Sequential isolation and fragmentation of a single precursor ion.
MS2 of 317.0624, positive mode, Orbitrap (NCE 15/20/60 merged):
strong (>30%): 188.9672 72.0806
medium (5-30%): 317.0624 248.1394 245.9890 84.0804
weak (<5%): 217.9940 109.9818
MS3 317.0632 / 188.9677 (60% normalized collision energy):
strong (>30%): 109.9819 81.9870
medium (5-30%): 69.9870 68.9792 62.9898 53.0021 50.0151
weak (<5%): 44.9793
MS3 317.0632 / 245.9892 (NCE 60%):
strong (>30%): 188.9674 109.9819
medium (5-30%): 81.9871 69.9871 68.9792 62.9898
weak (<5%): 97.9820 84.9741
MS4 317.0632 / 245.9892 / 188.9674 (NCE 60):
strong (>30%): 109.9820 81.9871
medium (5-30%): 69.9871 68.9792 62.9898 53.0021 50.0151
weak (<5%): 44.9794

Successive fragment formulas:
C12H17N2O4S2+, minus C6H12N2O gives C6H5O3S2+
C12H17N2O4S2+, minus C4H9N gives C8H8NO4S2+, minus C2H3NO gives C6H5O3S2+
Ion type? [M+H]+
Neutral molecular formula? C12H16N2O4S2
Assigned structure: CS(=O)(=O)c1cc(C(=O)NCC(=O)N2CCCC2)cs1
